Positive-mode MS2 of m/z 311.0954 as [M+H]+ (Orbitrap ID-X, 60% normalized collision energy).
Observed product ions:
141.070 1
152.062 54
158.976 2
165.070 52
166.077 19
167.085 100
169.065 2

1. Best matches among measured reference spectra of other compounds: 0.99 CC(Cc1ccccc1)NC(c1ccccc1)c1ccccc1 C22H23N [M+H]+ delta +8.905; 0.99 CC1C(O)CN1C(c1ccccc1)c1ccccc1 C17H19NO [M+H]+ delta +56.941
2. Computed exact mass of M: 310.0888
3. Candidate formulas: C6H18ClF2N6O2P (-1.4 ppm), C12H19FO6S (-1.7 ppm), C16H14N4OS (-2.3 ppm), C16H11FN4O2 (+4.9 ppm); 30 CHNOPSFCl formulas within 5 ppm
4. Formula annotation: C16H14N4OS
5. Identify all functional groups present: ketone; thioether; benzene ring
6. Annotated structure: c1ccc(C(=O)C(Sc2nnnn2C)c2ccccc2)cc1
